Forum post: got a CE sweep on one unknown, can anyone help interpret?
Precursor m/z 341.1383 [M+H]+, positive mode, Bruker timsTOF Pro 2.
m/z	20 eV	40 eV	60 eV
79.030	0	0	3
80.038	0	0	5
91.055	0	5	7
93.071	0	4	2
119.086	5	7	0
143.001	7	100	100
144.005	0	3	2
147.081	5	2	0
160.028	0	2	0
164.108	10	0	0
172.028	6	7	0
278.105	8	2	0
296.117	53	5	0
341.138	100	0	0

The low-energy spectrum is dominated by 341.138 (C15H22ClN4O3+), the high-energy spectrum by 143.001 (C5H4ClN2O+).
Give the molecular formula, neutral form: C15H21ClN4O3
Output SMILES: C1CC(C2CCN(C(=O)c3c(Cl)cnn3C)CC2)OC1C(N)=O
